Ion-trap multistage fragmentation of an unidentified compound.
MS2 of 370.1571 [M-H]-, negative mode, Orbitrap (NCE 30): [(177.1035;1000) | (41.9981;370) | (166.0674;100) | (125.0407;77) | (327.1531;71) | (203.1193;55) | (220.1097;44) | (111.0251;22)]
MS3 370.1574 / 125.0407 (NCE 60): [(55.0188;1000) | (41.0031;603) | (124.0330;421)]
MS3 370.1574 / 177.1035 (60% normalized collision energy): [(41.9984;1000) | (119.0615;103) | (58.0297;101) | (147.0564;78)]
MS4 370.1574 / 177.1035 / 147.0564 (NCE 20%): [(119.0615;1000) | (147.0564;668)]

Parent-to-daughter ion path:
C20H21FN3O3-, minus C13H15N3O2 gives C7H6FO-
C20H21FN3O3-, minus C10H8FNO2 gives C10H13N2O-, minus C2H6 gives C8H7N2O-
Formula: C20H22FN3O3
Smiles: CC(=O)Nc1c(C)cc(NC(=O)NC2COc3ccc(F)cc3C2)cc1C
Name: N-(4-{[(6-fluoro-3,4-dihydro-2H-1-benzopyran-3-yl)carbamoyl]amino}-2,6-dimethylphenyl)acetamide
